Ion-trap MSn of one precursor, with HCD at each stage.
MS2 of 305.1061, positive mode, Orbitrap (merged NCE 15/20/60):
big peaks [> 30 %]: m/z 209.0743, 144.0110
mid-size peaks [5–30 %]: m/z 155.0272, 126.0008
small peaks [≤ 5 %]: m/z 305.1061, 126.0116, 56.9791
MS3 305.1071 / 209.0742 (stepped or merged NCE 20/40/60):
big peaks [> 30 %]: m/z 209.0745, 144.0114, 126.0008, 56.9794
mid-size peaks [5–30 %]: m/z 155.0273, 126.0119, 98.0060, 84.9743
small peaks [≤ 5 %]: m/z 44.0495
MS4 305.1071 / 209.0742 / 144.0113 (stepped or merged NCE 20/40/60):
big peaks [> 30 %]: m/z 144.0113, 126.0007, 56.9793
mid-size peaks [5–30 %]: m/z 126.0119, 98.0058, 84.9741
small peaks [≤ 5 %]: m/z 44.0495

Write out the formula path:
C14H17N4O2S+, minus C4H4N2O gives C10H13N2OS+
Adduct	[M+H]+
Formula	C14H16N4O2S
Smiles	n1ccncc1OC1CCCN(C(=O)c2csc(C)n2)C1
